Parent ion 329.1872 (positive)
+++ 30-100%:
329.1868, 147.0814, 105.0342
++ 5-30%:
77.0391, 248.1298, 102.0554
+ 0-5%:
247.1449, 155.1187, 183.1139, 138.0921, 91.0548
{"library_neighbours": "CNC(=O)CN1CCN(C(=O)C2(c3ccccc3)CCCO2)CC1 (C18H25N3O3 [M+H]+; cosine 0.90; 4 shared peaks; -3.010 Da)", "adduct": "[M+H]+", "formula": "C19H24N2O3", "fragments": "247.1449 C14H19N2O2+; 147.0814 C10H11O+; 105.0342 C7H5O+; 77.0391 C6H5+", "diagnostic_ions": "77.0391 = phenyl", "smiles": "O=C(NC1CN(C(=O)C2(c3ccccc3)CCCO2)C1)C1CCC1", "instrument": "Bruker timsTOF Pro 2", "collision_energy": "20/40/60 eV combined"}
